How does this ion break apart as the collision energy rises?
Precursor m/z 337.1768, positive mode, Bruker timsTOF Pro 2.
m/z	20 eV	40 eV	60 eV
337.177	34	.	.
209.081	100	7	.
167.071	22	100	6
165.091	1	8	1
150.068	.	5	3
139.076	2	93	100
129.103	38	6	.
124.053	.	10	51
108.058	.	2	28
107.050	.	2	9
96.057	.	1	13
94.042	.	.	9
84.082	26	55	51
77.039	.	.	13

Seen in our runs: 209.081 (C11H13O4+) tops the low-energy scan, 139.076 (C8H11O2+) tops the high-energy scan.
- Ionized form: [M+H]+
- Annotate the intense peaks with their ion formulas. 209.081 C11H13O4+; 167.071 C9H11O3+; 139.076 C8H11O2+; 129.103 C6H13N2O+; 124.053 C7H8O2+; 108.058 C7H8O+; 96.057 C6H8O+; 84.082 C5H10N+
- Which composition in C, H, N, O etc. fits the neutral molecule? C17H24N2O5
- Structure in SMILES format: COc1ccc(C(CC(=O)O)NC(=O)CN2CCCC2)cc1OC
